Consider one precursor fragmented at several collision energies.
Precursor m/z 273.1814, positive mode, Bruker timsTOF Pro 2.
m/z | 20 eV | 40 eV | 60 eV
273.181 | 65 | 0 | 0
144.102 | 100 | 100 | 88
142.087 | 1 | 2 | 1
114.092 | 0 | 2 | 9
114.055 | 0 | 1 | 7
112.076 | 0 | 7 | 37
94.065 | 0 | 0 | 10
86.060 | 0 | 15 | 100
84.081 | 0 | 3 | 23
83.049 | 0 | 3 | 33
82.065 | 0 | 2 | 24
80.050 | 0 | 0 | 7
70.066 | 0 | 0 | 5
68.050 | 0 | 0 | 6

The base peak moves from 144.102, C7H14NO2+, at the lowest energy to 86.060, C4H8NO+, at the highest.
What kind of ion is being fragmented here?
[M+H]+
Assigned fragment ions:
144.102 C7H14NO2+, 112.076 C6H10NO+, 86.060 C4H8NO+, 84.081 C5H10N+, 83.049 C5H7O+, 82.065 C5H8N+
Neutral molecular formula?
C13H24N2O4
Structural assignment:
COC1CC(CO)N(CCC(=O)N2CCOCC2)C1
Compound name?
3-[(2S,4R)-2-(hydroxymethyl)-4-methoxypyrrolidin-1-yl]-1-(morpholin-4-yl)propan-1-one
